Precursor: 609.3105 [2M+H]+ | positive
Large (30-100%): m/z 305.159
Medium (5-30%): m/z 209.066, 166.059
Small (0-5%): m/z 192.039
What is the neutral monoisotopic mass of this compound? 304.1511. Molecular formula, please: C13H19F3N4O. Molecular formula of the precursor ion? C26H39F6N8O2+. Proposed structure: N(CC1(C)CCCC1)C(=O)Nc1cnn(CC(F)(F)F)c1. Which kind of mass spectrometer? Bruker timsTOF Pro 2. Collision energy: stepped 20/40/60 eV. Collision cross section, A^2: 248.7.
